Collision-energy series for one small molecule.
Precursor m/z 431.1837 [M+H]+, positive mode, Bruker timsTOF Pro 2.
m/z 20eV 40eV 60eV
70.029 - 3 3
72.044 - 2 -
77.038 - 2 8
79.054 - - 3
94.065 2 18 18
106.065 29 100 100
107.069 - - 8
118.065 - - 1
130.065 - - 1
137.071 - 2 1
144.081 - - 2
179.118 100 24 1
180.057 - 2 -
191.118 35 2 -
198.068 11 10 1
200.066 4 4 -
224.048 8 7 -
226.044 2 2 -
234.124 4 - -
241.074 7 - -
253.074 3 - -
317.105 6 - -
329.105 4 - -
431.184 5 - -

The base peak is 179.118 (C10H15N2O+) when the collision energy is low and 106.065 (C7H8N+) when it is high.
1. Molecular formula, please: C22H27ClN4O3
2. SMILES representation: C(C)(C)NC(=O)Nc1ccc(CNC(=O)N2CCOC(c3ccccc3Cl)C2)cc1
